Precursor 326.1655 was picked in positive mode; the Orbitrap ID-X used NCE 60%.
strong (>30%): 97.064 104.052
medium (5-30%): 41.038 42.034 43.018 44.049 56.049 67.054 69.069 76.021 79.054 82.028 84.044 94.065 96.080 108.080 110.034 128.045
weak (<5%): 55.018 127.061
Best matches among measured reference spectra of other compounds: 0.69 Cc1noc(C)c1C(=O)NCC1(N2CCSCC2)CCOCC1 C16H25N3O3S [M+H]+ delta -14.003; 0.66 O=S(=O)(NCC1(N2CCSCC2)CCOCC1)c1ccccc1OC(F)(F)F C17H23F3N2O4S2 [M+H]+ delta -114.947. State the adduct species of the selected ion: [M+Na]+. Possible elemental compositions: C16H27ClFNO (-0.8 ppm), C9H21N9O3 (-1.5 ppm), C17H25N3S (-2.1 ppm); 9 CHNOPSFCl formulas within 5 ppm. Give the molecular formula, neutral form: C17H25N3S. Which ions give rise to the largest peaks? 96.080 C6H10N+, 94.065 C6H8N+, 79.054 C6H7+, 76.021 C2H6NS+, 69.069 C5H9+, 67.054 C5H7+, 44.049 C2H6N+, 42.034 C2H4N+.
